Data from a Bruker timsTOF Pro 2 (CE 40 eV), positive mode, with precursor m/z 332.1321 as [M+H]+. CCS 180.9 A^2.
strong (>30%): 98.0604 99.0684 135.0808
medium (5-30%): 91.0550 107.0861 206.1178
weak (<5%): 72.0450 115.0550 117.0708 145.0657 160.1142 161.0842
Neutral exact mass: 331.1242
Assign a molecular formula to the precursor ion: C18H22NO3S+
What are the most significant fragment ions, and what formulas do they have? 206.1178 C12H16NO2+, 135.0808 C9H11O+, 107.0861 C8H11+, 99.0684 C5H9NO+, 98.0604 C5H8NO+
Annotate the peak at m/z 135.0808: C9H11O+
Which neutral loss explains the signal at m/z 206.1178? C6H6OS
Empirical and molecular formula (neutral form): C18H21NO3S
Functional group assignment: amide, benzene ring
Which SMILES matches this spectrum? Cc1cccc(OC(C)C(=O)NCCS(=O)c2ccccc2)c1
What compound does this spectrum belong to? N-[2-(benzenesulfinyl)ethyl]-2-(3-methylphenoxy)propanamide
